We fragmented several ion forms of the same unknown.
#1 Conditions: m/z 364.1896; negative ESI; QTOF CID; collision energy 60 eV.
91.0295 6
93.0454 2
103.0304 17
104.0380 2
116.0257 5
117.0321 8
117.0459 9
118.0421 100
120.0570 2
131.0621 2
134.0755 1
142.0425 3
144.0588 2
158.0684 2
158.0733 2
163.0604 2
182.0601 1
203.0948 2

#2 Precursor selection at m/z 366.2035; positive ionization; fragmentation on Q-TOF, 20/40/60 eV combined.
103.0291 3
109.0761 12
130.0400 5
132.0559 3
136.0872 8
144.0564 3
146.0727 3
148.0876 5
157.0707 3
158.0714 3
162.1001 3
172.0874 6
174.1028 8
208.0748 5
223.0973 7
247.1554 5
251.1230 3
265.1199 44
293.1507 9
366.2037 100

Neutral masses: 365.1969 from 364.1896 as [M-H]-, 365.1962 from 366.2035 as [M+H]+.
Formula: C19H23N7O
Fragments: from the [M+H]+ precursor, 293.1507 C16H17N6+; 265.1199 C14H13N6+; 174.1028 C10H12N3+; 136.0872 C7H10N3+; 109.0761 C6H9N2+
Smiles: Cc1nc(C(=O)N(C)C)nc(N2CCC(Nc3ccnc(C#N)c3)C2)c1C
